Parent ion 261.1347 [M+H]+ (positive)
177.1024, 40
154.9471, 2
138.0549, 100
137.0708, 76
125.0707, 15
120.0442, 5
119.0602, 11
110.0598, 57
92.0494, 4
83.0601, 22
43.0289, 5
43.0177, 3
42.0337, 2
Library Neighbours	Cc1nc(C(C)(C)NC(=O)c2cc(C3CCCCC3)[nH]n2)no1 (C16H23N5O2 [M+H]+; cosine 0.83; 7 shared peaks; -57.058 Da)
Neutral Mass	260.1273
Formula	C13H16N4O2
Smiles	Cc1cccc(C(=O)NC(C)(C)c2noc(C)n2)n1
Instrument	Orbitrap ID-X
Collision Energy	NCE 30%
